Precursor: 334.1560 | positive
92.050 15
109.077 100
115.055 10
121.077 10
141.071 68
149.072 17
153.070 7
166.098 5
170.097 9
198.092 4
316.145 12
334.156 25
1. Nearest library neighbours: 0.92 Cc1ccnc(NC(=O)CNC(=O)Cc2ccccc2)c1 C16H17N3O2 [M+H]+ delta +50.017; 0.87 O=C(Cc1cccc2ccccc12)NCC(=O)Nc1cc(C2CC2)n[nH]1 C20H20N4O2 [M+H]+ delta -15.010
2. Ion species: [M+H]+
3. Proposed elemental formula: C20H19N3O2
4. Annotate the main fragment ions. 316.145 C20H18N3O+; 170.097 C12H12N+; 153.070 C12H9+; 149.072 C8H9N2O+; 141.071 C11H9+; 121.077 C7H9N2+; 109.077 C6H9N2+; 92.050 C6H6N+
5. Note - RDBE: 13
6. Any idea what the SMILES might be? Cc1ccnc(NC(=O)CNC(=O)Cc2cccc3ccccc23)c1
7. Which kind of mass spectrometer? Bruker timsTOF Pro 2
8. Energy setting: 20/40/60 eV combined
9. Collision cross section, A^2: 180.1
